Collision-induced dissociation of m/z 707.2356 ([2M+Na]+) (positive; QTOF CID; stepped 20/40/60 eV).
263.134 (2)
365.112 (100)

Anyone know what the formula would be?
C13H21F3N2O3S
